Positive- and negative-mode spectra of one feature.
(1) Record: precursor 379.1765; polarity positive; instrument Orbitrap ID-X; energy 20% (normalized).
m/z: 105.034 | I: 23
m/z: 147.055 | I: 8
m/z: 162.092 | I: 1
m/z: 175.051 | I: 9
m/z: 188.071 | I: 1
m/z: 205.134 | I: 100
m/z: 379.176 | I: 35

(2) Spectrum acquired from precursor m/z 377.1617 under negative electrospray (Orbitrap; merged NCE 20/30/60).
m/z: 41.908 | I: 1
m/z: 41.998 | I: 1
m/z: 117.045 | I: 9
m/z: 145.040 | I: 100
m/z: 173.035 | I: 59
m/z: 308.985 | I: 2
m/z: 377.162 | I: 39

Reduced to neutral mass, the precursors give 378.1692 from 379.1765 as [M+H]+, 378.1690 from 377.1617 as [M-H]-.
- what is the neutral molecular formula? C21H22N4O3
- Annotate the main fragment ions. from the [M-H]- precursor, 173.035 C9H5N2O2-; 145.040 C8H5N2O-; 117.045 C7H5N2-
- Give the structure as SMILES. O=C(Cn1c(=O)[nH]c2ccccc21)N1CCCN(C(=O)c2ccccc2)CC1
